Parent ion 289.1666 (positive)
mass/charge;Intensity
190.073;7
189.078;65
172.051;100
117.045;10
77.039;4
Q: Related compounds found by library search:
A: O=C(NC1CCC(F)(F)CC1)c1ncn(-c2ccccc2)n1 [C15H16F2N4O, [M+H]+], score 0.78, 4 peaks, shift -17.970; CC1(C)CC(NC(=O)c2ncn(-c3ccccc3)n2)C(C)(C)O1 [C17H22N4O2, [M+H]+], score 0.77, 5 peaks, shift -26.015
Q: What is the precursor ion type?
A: [M+H]+
Q: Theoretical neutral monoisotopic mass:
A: 288.1586
Q: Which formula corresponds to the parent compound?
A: C15H20N4O2
Q: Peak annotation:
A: 189.078 C9H9N4O+; 172.051 C9H6N3O+; 77.039 C6H5+
Q: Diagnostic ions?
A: 77.039 = phenyl
Q: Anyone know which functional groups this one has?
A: amide; alcohol; benzene ring
Q: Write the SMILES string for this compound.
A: CCCC(C)(CO)NC(=O)c1ncn(-c2ccccc2)n1
Q: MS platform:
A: Bruker timsTOF Pro 2
Q: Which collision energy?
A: stepped 20/40/60 eV
Q: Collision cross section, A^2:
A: 172.9
